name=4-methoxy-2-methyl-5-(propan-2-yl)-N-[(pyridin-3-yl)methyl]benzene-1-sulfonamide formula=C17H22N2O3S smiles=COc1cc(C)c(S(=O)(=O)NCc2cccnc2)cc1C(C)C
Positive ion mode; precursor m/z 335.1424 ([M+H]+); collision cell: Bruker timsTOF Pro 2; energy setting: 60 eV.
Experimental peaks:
(79.043,60%) C5H5N+, (80.051,34%) C5H6N+, (91.055,6%) C7H7+, (92.051,5%) C6H6N+, (93.058,5%) C6H7N+, (105.046,2%) C6H5N2+, (105.071,3%) C8H9+, (107.061,100%) C6H7N2+, (117.072,2%), (119.087,4%) C9H11+, (133.066,2%), (149.097,5%) C10H13O+
Ion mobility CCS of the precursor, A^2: 187.2
